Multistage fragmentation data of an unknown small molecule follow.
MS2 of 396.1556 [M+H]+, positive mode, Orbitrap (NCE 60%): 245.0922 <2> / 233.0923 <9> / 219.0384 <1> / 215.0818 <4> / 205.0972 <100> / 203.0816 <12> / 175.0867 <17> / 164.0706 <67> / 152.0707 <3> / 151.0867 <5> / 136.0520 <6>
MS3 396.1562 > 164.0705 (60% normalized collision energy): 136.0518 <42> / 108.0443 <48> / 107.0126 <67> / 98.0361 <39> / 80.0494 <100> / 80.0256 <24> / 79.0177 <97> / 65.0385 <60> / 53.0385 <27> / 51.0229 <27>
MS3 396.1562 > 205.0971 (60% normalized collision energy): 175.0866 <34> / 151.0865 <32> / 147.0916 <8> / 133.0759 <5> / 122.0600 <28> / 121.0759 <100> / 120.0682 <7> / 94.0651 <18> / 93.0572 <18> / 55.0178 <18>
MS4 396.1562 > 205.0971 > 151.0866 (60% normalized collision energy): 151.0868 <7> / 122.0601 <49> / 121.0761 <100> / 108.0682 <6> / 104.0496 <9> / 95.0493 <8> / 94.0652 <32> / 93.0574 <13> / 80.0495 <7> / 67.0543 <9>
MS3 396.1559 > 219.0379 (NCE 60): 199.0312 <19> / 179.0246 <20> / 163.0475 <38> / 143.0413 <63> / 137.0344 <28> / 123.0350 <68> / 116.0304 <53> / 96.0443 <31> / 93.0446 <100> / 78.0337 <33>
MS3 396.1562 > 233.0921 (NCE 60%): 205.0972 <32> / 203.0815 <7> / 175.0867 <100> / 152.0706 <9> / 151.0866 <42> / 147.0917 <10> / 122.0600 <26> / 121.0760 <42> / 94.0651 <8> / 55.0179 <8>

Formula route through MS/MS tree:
C21H22N3O5+ -(C12H12N2O3)-> C9H10NO2+
C21H22N3O5+ -(C10H9NO3)-> C11H13N2O2+ -(C3H2O)-> C8H11N2O+
C21H22N3O5+ -(C9H9NO2)-> C12H13N2O3+
Give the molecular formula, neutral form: C21H21N3O5. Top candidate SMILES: O=C(Nc1cnc2c(c1)COCC2)C1CC(=O)N(c2ccc3c(c2)OCCO3)C1.
